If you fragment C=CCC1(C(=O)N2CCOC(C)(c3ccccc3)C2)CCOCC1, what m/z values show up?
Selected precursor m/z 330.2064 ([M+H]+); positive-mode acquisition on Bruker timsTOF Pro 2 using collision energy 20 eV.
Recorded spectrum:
{"x": [79.055, 81.070, 95.086, 97.102, 107.086, 125.097, 153.091, 178.123, 197.118, 330.207], "relInt": [17, 33, 3, 3, 13, 100, 3, 3, 2, 58]}
CCS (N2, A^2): 172.2
